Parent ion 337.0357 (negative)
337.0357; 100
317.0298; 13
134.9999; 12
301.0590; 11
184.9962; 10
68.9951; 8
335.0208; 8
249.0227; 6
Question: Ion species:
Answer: [M-H]-
Question: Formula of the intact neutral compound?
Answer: C16H10ClF3N2O
Question: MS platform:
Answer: Orbitrap ID-X
Question: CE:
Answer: merged NCE 20/45/60
